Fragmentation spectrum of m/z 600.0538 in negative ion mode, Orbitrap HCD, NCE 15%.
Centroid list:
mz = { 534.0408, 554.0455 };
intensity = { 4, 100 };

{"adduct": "[M+HCOO]-", "formula": "C22H17Cl2F6N3O3", "rdbe": "12", "class": "Benzene and substituted derivatives / Benzoic acids and derivatives", "smiles": "c1(Cl)cc(Cl)cc(C2(C(F)(F)F)CC(c3ccc(C(=O)NCC(=O)NCC(F)(F)F)c(C)c3)=NO2)c1", "name": "Fluralaner"}
